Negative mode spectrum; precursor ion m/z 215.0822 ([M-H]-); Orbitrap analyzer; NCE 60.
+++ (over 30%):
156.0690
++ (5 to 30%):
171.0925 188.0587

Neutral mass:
216.0899
Q: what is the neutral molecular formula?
C12H12N2O2
Peak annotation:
188.0587 C10H8N2O2-, 171.0925 C11H11N2-, 156.0690 C10H8N2-
Annotation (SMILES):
CCc1[nH]c(-c2ccccc2)nc1C(=O)O
